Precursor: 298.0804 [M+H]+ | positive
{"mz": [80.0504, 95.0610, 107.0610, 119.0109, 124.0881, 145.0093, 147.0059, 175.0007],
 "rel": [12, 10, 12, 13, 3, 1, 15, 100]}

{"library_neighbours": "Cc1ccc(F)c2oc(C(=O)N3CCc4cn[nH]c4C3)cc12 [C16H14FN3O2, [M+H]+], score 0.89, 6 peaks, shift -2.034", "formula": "C13H10F3N3O2", "precursor_ion": "C13H11F3N3O2+", "fragments": "175.0007 C7H2F3O2+, 147.0059 C6H2F3O+, 119.0109 C5H2F3+", "smiles": "O=C(c1cc(F)c(F)c(O)c1F)N1CCc2[nH]ncc2C1", "instrument": "Bruker timsTOF Pro 2", "collision_energy": "40 eV", "ccs": "170.7"}
